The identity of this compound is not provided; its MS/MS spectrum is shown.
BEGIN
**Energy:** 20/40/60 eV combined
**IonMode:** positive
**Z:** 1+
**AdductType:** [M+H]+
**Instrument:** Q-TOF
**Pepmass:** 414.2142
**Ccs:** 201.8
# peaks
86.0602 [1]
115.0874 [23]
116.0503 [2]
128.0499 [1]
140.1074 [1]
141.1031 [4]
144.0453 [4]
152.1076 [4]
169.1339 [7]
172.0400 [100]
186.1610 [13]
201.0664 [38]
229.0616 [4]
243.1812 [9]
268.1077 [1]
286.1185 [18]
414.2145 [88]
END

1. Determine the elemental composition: C21H27N5O4
2. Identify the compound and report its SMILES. NC(=O)C1CCCN(CCCNC(=O)CNC(=O)c2cnc3ccccc3c2O)C1
